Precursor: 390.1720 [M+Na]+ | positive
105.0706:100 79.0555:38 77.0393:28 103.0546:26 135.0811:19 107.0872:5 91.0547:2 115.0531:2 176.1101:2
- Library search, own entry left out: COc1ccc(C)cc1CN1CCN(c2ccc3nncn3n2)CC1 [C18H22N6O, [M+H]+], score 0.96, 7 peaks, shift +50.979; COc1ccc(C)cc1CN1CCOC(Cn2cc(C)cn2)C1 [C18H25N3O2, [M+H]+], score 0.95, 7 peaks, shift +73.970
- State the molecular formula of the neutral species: C19H29NO4S
- Note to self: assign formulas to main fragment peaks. 105.0706 C8H9+, 79.0555 C6H7+, 77.0393 C6H5+
- Key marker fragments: 91.0547 = benzyl/tropylium, 77.0393 = phenyl
- Propose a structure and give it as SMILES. COc1ccc(C)cc1CS(=O)(=O)CC(=O)N(C)C1CCCCC1C
- Name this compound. 2-[(2-methoxy-5-methylphenyl)methanesulfonyl]-N-methyl-N-(2-methylcyclohexyl)acetamide
- Instrument: Bruker timsTOF Pro 2
- Energy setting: 60 eV
- CCS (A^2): 195.3
